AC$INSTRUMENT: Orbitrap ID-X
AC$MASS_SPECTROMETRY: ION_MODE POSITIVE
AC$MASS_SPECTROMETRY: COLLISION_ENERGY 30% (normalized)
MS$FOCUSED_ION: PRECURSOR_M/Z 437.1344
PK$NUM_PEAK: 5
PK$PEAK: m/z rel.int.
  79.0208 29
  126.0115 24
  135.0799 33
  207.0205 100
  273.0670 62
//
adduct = [M+H]+
formula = C22H25ClO7
class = Benzenoids > Benzene and substituted derivatives > Diphenylmethanes
smiles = OC1C(O)C(O)C2(c3ccc(Cl)c(Cc4ccc(OCC)cc4)c3)OCC1(CO)O2
name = Ertugliflozin
